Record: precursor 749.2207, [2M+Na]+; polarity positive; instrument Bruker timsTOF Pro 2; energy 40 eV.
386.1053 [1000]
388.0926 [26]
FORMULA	C19H17N5OS
PRECURSOR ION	C38H34N10NaO2S2+
FRAGMENTS	386.1053 C19H17N5NaOS+
